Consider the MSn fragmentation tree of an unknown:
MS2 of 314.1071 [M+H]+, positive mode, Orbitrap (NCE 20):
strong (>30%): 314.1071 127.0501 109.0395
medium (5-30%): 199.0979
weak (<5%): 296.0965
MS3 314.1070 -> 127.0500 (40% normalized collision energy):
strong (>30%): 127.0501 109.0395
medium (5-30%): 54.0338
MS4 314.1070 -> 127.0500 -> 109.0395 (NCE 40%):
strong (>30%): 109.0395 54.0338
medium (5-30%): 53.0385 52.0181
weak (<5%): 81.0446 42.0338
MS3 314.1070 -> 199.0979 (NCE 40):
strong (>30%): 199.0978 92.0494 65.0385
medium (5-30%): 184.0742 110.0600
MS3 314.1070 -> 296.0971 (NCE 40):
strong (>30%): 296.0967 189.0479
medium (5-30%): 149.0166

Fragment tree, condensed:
C15H16N5OS+ -(C4H5NOS)-> C11H11N4+
C15H16N5OS+ -(H2O)-> C15H14N5S+
{"formula": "C15H15N5OS", "smiles": "Cc1csc(Nc2ccc(NC(=O)c3ccn(C)n3)cc2)n1"}
